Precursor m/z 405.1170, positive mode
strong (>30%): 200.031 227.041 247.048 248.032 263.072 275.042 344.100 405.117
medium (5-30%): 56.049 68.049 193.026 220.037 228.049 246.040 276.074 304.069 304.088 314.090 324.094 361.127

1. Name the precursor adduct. [M+H]+
2. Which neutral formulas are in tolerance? C19H15F3N4O3 (+0.2 ppm), C16H28Cl2FO4P (+2.7 ppm), C17H20F3N2O4P (-3.8 ppm); 100 CHNOPSFCl formulas within 5 ppm
3. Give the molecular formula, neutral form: C19H15F3N4O3
4. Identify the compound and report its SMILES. NC1CCN(c2nc3c(cc2F)c(=O)c(C(=O)O)cn3-c2ccc(F)cc2F)C1
5. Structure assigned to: Tosufloxacin
6. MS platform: Orbitrap ID-X, MSn scans merged into one pseudo-MS2
7. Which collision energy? merged NCE 20/40/45/60
